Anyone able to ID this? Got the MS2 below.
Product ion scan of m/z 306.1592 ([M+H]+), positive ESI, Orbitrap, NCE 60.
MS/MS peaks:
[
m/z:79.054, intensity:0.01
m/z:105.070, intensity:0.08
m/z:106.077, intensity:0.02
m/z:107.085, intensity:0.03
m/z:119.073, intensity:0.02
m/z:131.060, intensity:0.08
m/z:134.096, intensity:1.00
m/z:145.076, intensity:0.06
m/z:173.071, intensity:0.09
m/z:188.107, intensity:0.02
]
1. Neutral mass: 305.1528
2. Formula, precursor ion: C19H20N3O+
3. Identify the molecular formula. C19H19N3O
4. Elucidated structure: c12ccccc1nc(C1CC(=O)N(c3cccc(C)c3C)C1)[nH]2
